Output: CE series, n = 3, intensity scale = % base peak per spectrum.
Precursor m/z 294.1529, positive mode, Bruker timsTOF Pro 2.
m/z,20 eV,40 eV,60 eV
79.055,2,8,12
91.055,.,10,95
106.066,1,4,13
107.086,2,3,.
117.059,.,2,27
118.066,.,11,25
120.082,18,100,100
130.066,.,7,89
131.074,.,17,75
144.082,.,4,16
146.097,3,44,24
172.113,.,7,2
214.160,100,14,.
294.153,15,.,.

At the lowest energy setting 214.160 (C15H20N+) is the base peak; at the highest, 120.082 (C8H10N+) is.
Question: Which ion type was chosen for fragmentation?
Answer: [M+H]+
Question: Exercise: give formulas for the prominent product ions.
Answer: 214.160 C15H20N+; 146.097 C10H12N+; 144.082 C10H10N+; 131.074 C9H9N+; 130.066 C9H8N+; 120.082 C8H10N+; 118.066 C8H8N+; 106.066 C7H8N+
Question: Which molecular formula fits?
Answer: C16H23NO2S
Question: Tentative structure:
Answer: CS(=O)(=O)Cc1ccccc1NCC1CCC2CC2C1
Question: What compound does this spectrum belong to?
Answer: N-({bicyclo[4.1.0]heptan-3-yl}methyl)-2-(methanesulfonylmethyl)aniline
